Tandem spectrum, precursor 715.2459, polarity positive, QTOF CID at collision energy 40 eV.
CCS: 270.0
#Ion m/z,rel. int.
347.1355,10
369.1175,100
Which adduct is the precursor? [2M+Na]+. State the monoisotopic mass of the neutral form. 346.1277. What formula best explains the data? C16H18N4O5. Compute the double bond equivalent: 10.
